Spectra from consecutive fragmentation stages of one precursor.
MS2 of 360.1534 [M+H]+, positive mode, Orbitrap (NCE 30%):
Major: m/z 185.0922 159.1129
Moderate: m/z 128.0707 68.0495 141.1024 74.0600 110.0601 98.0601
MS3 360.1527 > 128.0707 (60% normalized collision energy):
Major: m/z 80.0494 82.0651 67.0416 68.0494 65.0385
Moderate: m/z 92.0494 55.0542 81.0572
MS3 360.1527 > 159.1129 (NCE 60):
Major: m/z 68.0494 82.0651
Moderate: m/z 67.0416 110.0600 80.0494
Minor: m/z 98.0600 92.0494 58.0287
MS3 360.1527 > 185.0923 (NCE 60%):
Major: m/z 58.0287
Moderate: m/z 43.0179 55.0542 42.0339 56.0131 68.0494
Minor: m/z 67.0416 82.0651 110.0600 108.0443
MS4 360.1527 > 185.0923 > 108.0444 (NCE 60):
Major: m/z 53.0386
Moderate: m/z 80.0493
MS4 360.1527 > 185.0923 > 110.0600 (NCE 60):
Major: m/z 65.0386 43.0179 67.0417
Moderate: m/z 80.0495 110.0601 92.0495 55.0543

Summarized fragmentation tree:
C16H21F3N3O3+ -(C10H11F3N2O)-> C6H10NO2+
C16H21F3N3O3+ -(C9H6F3NO)-> C7H15N2O2+
C16H21F3N3O3+ -(C8H8F3N)-> C8H13N2O3+ -(C2H7NO2)-> C6H6NO+
C16H21F3N3O3+ -(C8H8F3N)-> C8H13N2O3+ -(C2H5NO2)-> C6H8NO+
{"formula": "C16H20F3N3O3", "smiles": "CNC(=O)CC1CN(C(=O)NCc2cccc(C(F)(F)F)c2)CC1O"}
